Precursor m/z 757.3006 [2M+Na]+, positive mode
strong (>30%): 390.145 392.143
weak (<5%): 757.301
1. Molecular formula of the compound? C19H26ClNO4
2. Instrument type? Bruker timsTOF Pro 2
3. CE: 20 eV
4. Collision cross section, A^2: 279.0
